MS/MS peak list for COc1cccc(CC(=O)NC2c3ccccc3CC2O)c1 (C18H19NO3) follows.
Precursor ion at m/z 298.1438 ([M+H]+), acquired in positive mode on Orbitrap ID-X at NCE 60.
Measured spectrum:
pic 133.0647 / 36 | pic 121.0646 / 100 | pic 115.0540 / 12 | pic 105.0696 / 50 | pic 103.0540 / 11 | pic 95.0489 / 9 | pic 91.0539 / 30 | pic 79.0539 / 14.
